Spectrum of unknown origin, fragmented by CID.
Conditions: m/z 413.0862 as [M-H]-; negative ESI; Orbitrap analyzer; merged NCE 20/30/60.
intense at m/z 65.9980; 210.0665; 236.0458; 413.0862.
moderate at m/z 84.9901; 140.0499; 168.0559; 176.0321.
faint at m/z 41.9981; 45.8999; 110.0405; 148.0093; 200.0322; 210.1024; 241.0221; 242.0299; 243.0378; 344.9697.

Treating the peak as [M-H]- leaves a neutral of 413.0862 + 1.0073 = 414.0935 Da.
Entry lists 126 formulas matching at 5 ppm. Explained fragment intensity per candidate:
C10H11F5N10O3 -0.2 ppm, 99%
C12H17F3N6O5S +0.4 ppm, 99%
C15H14ClF3N8O +0.9 ppm, 99%
C20H13F3N4O3 -1.2 ppm, 99%
Although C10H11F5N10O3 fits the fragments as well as C20H13F3N4O3 does, the formula is C20H13F3N4O3 (-1.2 ppm, RDBE 15).
Candidate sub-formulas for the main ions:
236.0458 C13H6N3O2-, loss of C7H6F3NO
210.0665 C12H8N3O-, loss of C8H4F3NO2
168.0559 C10H6N3-, loss of C10H6F3NO3
84.9901 CF3O-, loss of C19H12N4O2
65.9980 C3NO-, loss of C17H12F3N3O2
Portions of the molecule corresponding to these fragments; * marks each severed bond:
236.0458 *C(=O)Cc1nnc(-c2ccc3ncccc3c2)o1
210.0665 *Cc1nnc(-c2ccc3ncccc3c2)o1
84.9901 *OC(F)(F)F
All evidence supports C20H13F3N4O3 with the connectivity O=C(Cc1nnc(-c2ccc3ncccc3c2)o1)Nc1ccc(OC(F)(F)F)cc1.
